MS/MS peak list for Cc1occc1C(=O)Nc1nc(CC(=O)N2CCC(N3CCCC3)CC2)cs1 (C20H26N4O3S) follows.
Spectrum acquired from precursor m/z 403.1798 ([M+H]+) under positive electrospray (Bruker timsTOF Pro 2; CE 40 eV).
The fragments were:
"Product m/z","rel. int.","Annotation"
"109.029","100","C6H5O2+"
"249.033","68",""
"155.155","22","C9H19N2+"
"84.081","16","C5H10N+"
"320.108","10","C15H18N3O3S+"
"221.038","9",""
"251.039","9",""
"231.023","6",""
Ion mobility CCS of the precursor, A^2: 190.4
